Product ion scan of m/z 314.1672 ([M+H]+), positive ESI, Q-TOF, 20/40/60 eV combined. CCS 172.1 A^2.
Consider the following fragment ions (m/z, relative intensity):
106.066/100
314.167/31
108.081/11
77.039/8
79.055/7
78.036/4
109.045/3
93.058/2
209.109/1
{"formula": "C18H20FN3O", "fragments": "109.045 C7H6F+; 108.081 C7H10N+", "diagnostic_ions": "109.045 = fluorobenzyl", "rdbe": "10", "smiles": "Cc1ncccc1CNC1CCN(Cc2ccc(F)cc2)C1=O"}
